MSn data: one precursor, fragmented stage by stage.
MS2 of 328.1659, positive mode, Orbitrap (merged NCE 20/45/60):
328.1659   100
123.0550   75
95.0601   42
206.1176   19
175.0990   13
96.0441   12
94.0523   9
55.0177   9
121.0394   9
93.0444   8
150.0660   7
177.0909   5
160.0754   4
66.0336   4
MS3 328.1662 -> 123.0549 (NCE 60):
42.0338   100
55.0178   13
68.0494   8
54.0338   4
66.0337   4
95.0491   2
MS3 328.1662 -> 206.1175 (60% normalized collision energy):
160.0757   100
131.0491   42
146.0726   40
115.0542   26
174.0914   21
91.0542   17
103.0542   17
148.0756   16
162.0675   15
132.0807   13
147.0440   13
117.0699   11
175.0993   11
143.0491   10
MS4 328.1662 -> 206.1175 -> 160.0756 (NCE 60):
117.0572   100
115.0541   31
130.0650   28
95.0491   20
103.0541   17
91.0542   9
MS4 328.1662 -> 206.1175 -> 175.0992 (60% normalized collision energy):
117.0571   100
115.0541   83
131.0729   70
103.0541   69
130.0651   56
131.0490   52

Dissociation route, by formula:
C18H22N3O3+ -(C12H15NO2)-> C6H7N2O+
C18H22N3O3+ -(C6H6N2O)-> C12H16NO2+ -(C2H6O)-> C10H10NO+
C18H22N3O3+ -(C6H6N2O)-> C12H16NO2+ -(CH3O)-> C11H13NO+
1. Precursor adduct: [M+H]+
2. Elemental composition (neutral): C18H21N3O3
3. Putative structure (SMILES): c12cc(OC)c(OC)cc1CCN(C(=O)c1ccnnc1C)CC2
